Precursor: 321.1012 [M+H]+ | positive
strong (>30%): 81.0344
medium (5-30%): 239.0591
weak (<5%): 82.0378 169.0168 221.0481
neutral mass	320.0928
formula	C16H17ClN2O3
groups	amide, pyridine, furan, aryl chloride
name	3-chloro-N-[(furan-2-yl)methyl]-N-[(oxolan-2-yl)methyl]pyridine-2-carboxamide
smiles	O=C(c1ncccc1Cl)N(Cc1ccco1)CC1CCCO1
instrument	Bruker timsTOF Pro 2
collision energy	20 eV
ccs	167.0
